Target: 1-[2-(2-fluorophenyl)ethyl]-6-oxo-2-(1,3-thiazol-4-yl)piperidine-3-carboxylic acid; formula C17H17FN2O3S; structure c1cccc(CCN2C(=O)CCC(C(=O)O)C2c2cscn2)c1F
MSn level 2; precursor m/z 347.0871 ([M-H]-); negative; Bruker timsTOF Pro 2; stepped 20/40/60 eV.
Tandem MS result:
109.011 <4> "C6H5S-" / 109.046 <17> "C7H6F-" / 111.027 <12> / 116.051 <16> "C8H6N-" / 118.066 <20> "C8H8N-" /
138.038 <9> "C7H8NS-" / 147.057 <10> / 164.018 <22> "C8H6NOS-" / 181.045 <24> / 283.091 <6> "C16H15N2OS-" /
303.098 <100> "C16H16FN2OS-" / 347.088 <54> "C17H16FN2O3S-"
Collision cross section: 177.3
